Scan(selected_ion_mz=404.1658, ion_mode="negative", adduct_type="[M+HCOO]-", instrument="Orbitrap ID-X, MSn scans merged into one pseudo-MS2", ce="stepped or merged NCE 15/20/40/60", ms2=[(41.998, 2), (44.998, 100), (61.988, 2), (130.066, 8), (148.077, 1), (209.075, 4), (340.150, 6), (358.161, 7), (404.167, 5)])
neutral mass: 359.1667
candidate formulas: C16H23F6NO (-2.2 ppm), C13H24F3N3O5 (+2.2 ppm), C10H26ClN7O5 (-2.2 ppm), C19H25N3O2S (+2.4 ppm), C9H26FN9OS2 (-2.7 ppm); 32 CHNOPSFCl formulas within 5 ppm
formula: C19H25N3O2S
fragments: 358.161 C19H24N3O2S-; 340.150 C19H22N3OS-; 209.075 C10H13N2OS-; 130.066 C9H8N-
neutral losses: CH2O2 (formic acid from the adduct) to 358.161
groups: alcohol, urea, benzene ring, thiazole
smiles: N(CCc1csc(C(C)(C)C)n1)C(=O)NC1c2ccccc2CC1O
